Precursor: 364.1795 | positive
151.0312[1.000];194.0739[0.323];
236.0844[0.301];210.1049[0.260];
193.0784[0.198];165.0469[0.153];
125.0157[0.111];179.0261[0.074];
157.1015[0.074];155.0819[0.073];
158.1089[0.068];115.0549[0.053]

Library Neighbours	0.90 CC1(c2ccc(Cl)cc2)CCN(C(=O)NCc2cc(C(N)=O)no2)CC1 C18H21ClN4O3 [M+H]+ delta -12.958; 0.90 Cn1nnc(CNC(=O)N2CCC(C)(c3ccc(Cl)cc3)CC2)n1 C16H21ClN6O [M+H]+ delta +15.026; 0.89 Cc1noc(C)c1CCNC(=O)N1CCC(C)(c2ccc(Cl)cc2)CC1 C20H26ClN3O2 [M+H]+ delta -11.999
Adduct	[M+H]+
Formula	C19H26ClN3O2
Smiles	CN1CC(CNC(=O)N2CCC(C)(c3cccc(Cl)c3)CC2)CC1=O
Name	4-(3-chlorophenyl)-4-methyl-N-[(1-methyl-5-oxopyrrolidin-3-yl)methyl]piperidine-1-carboxamide
Instrument	Bruker timsTOF Pro 2
Collision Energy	40 eV
Ccs	181.2
